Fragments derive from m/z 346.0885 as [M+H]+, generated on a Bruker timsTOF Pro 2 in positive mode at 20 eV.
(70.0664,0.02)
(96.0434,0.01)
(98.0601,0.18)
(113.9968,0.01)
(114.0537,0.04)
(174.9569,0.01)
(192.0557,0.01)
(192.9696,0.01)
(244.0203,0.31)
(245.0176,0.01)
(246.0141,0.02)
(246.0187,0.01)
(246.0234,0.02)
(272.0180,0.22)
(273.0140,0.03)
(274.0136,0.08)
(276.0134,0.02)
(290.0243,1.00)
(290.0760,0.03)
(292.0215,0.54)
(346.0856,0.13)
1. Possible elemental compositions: C15H20ClNO4S (+3.1 ppm), C8H14F3N7O3S (-5.4 ppm), C9H18F2N5O3PS (-6.9 ppm); 87 CHNOPSFCl formulas within 10 ppm
2. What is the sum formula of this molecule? C15H20ClNO4S
3. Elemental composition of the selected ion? C15H21ClNO4S+
4. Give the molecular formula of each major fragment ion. 290.0243 C11H13ClNO4S+, 244.0203 C10H11ClNO2S+, 98.0601 C5H8NO+
5. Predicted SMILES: CC(C)(C)OC(=O)C1CCN(S(=O)(=O)c2ccccc2Cl)C1
